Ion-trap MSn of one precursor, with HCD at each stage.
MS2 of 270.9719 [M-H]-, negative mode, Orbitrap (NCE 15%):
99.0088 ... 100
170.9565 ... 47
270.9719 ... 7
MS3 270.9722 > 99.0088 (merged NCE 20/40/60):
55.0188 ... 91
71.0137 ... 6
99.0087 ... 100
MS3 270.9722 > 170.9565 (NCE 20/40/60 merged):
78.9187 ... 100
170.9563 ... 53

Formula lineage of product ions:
C9H8BrN2O3- -(C5H5BrN2)-> C4H3O3-
C9H8BrN2O3- -(C4H4O3)-> C5H4BrN2-
FORMULA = C9H9BrN2O3
CLASS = Organic nitrogen compounds > Organonitrogen compounds > N-arylamides
SMILES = O=C(O)CCC(=O)Nc1ccc(Br)cn1
NAME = Bikinin
